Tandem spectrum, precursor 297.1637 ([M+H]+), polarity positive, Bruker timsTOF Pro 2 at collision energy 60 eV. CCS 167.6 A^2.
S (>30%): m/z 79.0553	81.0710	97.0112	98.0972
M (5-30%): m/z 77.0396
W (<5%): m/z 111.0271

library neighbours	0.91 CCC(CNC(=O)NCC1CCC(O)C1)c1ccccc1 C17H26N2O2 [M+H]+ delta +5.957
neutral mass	296.1558
formula	C15H24N2O2S
smiles	CC(CNC(=O)NC1CCCCC1O)Cc1cccs1
name	1-(2-hydroxycyclohexyl)-3-[2-methyl-3-(thiophen-2-yl)propyl]urea
